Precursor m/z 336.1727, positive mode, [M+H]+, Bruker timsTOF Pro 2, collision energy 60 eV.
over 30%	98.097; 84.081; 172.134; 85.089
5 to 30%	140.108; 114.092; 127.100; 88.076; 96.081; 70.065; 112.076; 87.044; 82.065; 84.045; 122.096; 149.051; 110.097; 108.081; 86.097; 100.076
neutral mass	335.1645
formula	C17H22FN3O3
rdbe	8
groups	methoxy, tertiary amine, benzene ring, morpholine, aryl fluoride
smiles	c1cccc(F)c1-c1noc(CN2CC(COC)OC(C)(C)C2)n1
name	4-{[3-(2-fluorophenyl)-1,2,4-oxadiazol-5-yl]methyl}-6-(methoxymethyl)-2,2-dimethylmorpholine
